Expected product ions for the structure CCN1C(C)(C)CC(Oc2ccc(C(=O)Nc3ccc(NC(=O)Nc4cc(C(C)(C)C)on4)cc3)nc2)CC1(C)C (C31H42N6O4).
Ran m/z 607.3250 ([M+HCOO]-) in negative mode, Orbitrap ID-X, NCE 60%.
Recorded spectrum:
strong (>30%): 227.0692 252.0405 [C13H6N3O3-] 272.1269
medium (5-30%): 93.0217 109.0168 121.0164 229.1203 336.0711 421.2249 [C24H29N4O3-]
